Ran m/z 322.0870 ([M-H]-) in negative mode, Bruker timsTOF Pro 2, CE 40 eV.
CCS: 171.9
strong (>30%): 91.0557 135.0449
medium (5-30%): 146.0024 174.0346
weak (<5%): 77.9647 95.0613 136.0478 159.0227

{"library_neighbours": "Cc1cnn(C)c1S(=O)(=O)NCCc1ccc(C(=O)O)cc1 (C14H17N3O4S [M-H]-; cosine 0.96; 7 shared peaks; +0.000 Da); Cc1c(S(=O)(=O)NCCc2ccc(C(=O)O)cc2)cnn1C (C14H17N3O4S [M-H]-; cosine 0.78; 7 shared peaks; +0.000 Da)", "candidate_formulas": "C14H14F5NO2 (-0.6 ppm), C9H20F2NO7P (-0.8 ppm), C14H17N3O4S (+0.9 ppm), C9H12F3N7O3 (-3.4 ppm); 64 CHNOPSFCl formulas within 10 ppm", "formula": "C14H17N3O4S", "fragments": "174.0346 C5H8N3O2S-; 159.0227 C5H7N2O2S-; 146.0024 C3H4N3O2S-; 135.0449 C8H7O2-; 91.0557 C7H7-; 77.9647 NO2S-", "smiles": "CCn1nccc1S(=O)(=O)NCCc1ccc(C(=O)O)cc1"}
